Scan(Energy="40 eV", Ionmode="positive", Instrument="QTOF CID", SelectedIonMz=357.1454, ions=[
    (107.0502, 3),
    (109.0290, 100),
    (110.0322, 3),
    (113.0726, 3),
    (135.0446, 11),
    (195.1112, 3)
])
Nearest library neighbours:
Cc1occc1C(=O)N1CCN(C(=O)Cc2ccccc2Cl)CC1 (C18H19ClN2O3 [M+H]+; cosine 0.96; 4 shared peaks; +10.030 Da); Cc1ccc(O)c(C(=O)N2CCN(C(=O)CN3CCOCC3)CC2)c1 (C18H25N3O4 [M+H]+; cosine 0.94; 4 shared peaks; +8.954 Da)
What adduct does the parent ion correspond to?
[M+H]+
Candidate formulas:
C12H20N8O3S (+0.6 ppm), C19H20N2O5 (+2.5 ppm), C13H22F2N2O7 (-3.9 ppm), C23H20N2S (+9.6 ppm); 77 CHNOPSFCl formulas within 10 ppm
Predicted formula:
C19H20N2O5
Formula, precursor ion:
C19H21N2O5+
MS2 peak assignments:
135.0446 C8H7O2+; 113.0726 C5H9N2O+; 109.0290 C6H5O2+
Determine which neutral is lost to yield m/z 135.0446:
C11H14N2O3
SMILES:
Cc1ccc(C(=O)N2CCN(C(=O)C3COc4ccccc4O3)CC2)o1
